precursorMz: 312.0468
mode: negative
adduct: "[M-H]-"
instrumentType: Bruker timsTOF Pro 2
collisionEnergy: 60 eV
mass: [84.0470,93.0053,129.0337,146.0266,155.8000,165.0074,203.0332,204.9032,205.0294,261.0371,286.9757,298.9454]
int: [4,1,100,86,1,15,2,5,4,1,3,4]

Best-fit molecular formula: C14H16ClNO3S. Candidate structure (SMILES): O=C(CCc1ccccc1Cl)NC1(C(=O)O)CCSC1.
